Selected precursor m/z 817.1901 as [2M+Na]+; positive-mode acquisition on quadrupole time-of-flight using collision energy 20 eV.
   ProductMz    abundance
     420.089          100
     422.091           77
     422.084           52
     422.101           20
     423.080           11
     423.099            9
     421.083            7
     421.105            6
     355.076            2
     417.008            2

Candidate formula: C17H24BrN3O3. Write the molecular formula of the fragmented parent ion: C34H48Br2N6NaO6+.
